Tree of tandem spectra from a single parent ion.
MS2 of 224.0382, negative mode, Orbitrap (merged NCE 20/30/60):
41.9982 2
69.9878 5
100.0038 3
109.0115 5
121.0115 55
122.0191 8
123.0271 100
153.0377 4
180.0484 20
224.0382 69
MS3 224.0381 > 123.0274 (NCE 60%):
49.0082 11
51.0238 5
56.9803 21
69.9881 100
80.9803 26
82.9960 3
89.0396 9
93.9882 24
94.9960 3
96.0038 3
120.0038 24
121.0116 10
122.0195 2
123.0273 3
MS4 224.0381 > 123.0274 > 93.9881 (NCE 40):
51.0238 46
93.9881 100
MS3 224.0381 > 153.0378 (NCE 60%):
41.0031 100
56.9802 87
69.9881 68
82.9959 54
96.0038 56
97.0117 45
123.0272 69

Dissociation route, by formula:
C10H10NO3S- -(C3H3NO3)-> C7H7S- -(C2H5)-> C5H2S-
C10H10NO3S- -(C2HNO2)-> C8H9OS-
1. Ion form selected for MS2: [M-H]-
2. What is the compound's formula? C10H11NO3S
3. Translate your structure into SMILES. O=C(O)CNC(=O)c1cc2c(s1)CCC2
